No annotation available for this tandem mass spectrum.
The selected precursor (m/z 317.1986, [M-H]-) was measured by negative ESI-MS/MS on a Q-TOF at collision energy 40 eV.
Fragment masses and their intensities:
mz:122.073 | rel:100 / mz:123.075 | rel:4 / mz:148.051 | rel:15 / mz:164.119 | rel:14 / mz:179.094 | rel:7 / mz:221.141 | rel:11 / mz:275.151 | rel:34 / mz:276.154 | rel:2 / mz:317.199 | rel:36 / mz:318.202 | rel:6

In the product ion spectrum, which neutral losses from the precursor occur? C3H6 (propene) to 275.151. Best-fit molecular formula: C17H26N4O2. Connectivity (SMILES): CC(C)n1nc2c(c1NC(=O)CN1CCCCCC1=O)CCC2.
